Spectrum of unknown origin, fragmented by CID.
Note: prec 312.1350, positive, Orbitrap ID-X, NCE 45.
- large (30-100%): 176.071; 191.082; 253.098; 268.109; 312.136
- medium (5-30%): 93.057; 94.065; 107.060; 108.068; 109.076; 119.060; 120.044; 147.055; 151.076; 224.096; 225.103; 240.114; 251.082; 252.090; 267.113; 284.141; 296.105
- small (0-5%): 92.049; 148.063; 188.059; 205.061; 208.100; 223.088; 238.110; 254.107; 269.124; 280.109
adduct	[M+H]+
formula	C17H17N3O3
smiles	COc1cc2c(cc1OC)C(c1ccc(N)cc1)=NNC(=O)C2
name	CFM-2
